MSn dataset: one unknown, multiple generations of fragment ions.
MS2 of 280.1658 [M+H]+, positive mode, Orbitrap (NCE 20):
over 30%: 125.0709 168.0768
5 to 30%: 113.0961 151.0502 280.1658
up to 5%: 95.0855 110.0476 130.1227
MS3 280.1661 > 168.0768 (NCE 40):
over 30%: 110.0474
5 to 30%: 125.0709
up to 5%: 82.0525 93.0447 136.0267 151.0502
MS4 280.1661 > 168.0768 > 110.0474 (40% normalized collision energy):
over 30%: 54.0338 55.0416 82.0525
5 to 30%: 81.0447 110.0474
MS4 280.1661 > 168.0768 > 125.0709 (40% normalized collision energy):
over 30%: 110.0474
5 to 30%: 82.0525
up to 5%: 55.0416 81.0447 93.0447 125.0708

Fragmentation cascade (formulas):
C14H22N3O3+ -(C7H12O)-> C7H10N3O2+ -(C2H4NO)-> C5H6N2O+
C14H22N3O3+ -(C7H12O)-> C7H10N3O2+ -(CHNO)-> C6H9N2O+
1. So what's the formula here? C14H21N3O3
2. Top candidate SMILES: N(C(=O)NC1(CC)CCOCC1)c1cccnc1OC
